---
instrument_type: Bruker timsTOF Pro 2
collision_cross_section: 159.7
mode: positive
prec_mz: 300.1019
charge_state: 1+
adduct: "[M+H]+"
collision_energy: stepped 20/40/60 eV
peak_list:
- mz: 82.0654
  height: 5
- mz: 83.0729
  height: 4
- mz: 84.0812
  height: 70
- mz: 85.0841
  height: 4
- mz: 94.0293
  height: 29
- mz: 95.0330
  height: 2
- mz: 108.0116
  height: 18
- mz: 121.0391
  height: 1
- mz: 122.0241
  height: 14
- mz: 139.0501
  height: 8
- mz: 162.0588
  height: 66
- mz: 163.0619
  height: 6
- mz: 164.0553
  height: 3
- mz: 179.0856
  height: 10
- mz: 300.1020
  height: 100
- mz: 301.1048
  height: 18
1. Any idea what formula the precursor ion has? C12H18N3O4S+
2. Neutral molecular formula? C12H17N3O4S
3. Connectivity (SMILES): CS(=O)(=O)N1CCC(NC(=O)c2ncccc2O)CC1
